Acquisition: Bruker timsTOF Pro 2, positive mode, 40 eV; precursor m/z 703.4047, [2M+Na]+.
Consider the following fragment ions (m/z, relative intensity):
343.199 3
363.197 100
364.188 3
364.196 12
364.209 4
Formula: C17H26F2N4O
Rdbe: 6
